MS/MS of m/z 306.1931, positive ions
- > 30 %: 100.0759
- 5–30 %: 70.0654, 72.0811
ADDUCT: [M+H]+
FORMULA: C15H23N5O2
PRECURSOR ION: C15H24N5O2+
SMILES: n1c(C)ccnc1N1CCN(C(=O)CN2CCOCC2)CC1
INSTRUMENT: Bruker timsTOF Pro 2
COLLISION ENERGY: 60 eV
CCS: 179.2
